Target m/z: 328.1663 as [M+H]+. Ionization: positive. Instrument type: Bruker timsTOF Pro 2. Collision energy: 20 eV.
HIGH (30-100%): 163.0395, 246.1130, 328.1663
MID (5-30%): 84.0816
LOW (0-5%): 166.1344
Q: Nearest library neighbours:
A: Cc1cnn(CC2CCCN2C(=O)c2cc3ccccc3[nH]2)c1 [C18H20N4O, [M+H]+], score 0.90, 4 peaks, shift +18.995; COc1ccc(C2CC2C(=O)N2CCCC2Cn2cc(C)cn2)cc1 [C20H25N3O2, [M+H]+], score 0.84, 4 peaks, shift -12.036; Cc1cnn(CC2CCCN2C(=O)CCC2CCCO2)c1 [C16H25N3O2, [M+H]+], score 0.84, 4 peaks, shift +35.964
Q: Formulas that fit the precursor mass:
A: C18H21N3O3 (+2.2 ppm), C17H26ClNO3 (-3.4 ppm), C15H25N3O3S (-8.1 ppm), C16H20F3N3O (+9.7 ppm); 36 CHNOPSFCl formulas within 10 ppm
Q: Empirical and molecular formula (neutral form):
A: C18H21N3O3
Q: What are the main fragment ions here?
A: 246.1130 C14H16NO3+; 163.0395 C9H7O3+; 84.0816 C5H10N+
Q: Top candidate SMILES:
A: Cc1cnn(C2CCCN(C(=O)c3ccc(CC(=O)O)cc3)C2)c1
Q: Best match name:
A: 2-{4-[3-(4-methyl-1H-pyrazol-1-yl)piperidine-1-carbonyl]phenyl}acetic acid
